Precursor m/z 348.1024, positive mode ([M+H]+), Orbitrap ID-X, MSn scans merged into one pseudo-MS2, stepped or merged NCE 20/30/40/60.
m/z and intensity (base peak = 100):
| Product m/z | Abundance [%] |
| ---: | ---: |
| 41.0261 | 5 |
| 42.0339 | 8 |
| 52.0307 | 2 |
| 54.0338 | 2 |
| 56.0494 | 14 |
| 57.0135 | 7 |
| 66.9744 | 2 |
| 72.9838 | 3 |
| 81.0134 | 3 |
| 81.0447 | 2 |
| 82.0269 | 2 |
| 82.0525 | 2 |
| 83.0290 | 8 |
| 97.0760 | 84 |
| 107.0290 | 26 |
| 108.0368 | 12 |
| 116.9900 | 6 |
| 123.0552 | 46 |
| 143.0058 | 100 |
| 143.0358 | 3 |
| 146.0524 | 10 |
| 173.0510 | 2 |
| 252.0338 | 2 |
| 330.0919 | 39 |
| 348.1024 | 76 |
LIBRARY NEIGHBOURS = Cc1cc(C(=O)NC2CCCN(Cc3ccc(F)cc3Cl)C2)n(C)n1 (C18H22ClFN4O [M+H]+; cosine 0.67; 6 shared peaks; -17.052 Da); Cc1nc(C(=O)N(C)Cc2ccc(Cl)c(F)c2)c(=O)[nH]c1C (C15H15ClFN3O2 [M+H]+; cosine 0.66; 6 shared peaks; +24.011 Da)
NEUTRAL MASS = 347.0949
CANDIDATE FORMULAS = C13H18FN3O5S (0.0 ppm), C16H15ClFN5O (+0.6 ppm), C14H14FN7OS (-3.8 ppm); 43 CHNOPSFCl formulas within 5 ppm
FORMULA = C16H15ClFN5O
FRAGMENTS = 330.0919 C16H14ClFN5+; 143.0058 C7H5ClF+; 123.0552 C6H7N2O+; 107.0290 C7H4F+; 97.0760 C5H9N2+
RDBE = 11
GROUPS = amide; benzene ring; pyrazole; aryl fluoride; aryl chloride
SMILES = Cc1nn(C)cc1C(=O)Nc1ccn(Cc2c(F)cccc2Cl)n1
